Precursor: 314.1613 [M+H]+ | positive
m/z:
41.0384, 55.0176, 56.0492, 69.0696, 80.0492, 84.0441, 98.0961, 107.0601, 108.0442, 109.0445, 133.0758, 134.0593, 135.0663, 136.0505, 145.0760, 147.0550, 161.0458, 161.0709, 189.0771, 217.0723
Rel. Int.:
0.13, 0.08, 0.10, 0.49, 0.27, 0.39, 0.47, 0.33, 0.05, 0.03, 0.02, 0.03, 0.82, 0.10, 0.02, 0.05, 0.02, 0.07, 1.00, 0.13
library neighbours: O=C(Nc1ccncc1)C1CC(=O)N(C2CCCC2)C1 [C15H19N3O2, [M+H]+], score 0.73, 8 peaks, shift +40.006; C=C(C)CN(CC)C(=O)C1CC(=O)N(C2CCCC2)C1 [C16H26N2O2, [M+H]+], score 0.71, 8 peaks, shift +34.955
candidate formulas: C16H19N5O2 (+0.5 ppm), C16H27NOS2 (+2.0 ppm), C15H23NO6 (+4.7 ppm), C14H24N3O3P (-4.8 ppm); 13 CHNOPSFCl formulas within 5 ppm
formula: C16H19N5O2
groups: amide; lactam; benzene ring
smiles: O=C(Nc1ccc2n[nH]nc2c1)C1CC(=O)N(C2CCCC2)C1
instrument: Orbitrap ID-X
collision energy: NCE 60%
